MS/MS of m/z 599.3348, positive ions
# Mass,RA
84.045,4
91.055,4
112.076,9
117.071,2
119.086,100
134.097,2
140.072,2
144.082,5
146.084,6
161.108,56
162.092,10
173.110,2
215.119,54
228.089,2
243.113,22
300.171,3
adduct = [2M+H]+
neutral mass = 299.1634
formula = C17H21N3O2
fragments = 215.119 C13H15N2O+; 161.108 C10H13N2+; 119.086 C9H11+
groups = lactam; benzene ring
smiles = CCN1CC(c2nc(Cc3cc(C)ccc3C)no2)CC1=O
instrument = Bruker timsTOF Pro 2
collision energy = 60 eV
ccs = 229.1
